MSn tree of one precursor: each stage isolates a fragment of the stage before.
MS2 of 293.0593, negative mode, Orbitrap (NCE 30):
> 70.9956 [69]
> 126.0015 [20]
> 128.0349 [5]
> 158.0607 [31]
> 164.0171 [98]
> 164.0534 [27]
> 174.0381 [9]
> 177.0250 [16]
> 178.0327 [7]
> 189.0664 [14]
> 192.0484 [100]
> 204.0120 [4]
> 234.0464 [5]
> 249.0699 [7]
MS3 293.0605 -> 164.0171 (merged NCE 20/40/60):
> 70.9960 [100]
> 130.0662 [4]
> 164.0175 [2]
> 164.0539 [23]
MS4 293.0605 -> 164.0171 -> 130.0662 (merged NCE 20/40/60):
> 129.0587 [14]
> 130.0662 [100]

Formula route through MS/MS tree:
C13H13N2O4S- -(C5H7NO3)-> C8H6NOS-
1. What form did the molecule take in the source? [M-H]-
2. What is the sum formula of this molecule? C13H14N2O4S
3. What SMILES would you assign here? Cc1sc(-c2ccco2)nc1C(=O)N(C)C(C)C(=O)O
